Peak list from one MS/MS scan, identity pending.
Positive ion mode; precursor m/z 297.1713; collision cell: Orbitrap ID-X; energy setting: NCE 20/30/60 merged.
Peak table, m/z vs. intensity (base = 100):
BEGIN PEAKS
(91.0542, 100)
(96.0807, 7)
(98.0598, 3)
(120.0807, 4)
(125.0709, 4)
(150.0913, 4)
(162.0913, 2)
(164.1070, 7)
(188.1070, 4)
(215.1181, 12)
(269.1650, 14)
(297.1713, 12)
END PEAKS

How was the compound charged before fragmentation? [M+H-H2O]+
Empirical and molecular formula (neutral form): C17H22N4O2
Deduced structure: CC(C)(O)c1cn(CC2CC(=O)N(Cc3ccccc3)C2)nn1
